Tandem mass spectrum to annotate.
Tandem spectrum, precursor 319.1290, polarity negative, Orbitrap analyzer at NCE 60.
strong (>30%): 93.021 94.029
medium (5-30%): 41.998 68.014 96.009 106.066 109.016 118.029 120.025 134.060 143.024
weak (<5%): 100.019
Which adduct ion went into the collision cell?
[M-H]-
Formula, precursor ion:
C16H19N2O5-
Can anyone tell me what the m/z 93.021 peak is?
C5H3NO-
Identify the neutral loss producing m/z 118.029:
C9H15NO4
Is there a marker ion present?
41.998 = cyanate
Formula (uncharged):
C16H20N2O5
Give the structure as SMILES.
O=C(O)C1CCCN(C(=O)c2ccnc(OC3CCOC3)c2)C1
